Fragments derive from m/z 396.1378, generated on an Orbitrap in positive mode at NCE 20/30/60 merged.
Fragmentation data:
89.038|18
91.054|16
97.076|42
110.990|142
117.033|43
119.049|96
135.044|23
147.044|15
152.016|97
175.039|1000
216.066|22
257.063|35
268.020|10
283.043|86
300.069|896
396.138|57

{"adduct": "[M+H]+", "fragments": "300.069 C16H14NO3S+, 283.043 C16H11O3S+, 175.039 C10H7O3+, 152.016 C7H6NOS+, 119.049 C8H7O+", "formula": "C21H21N3O3S", "rdbe": "13", "smiles": "COc1cccc2cc(C(=O)NCC(c3ccsc3)n3nc(C)cc3C)oc12"}
